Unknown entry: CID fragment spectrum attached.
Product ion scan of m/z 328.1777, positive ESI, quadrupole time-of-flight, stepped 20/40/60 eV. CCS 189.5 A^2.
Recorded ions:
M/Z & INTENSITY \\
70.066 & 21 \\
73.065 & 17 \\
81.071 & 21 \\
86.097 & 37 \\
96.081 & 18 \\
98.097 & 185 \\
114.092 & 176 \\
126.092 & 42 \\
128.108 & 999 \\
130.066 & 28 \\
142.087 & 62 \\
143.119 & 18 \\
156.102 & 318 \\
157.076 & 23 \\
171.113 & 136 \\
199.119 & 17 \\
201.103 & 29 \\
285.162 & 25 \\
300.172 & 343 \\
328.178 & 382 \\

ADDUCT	[M+H]+
FORMULA	C17H21N5O2
SMILES	CC1(C)CN(C(=O)Cn2nnnc2C=Cc2ccccc2)CCO1
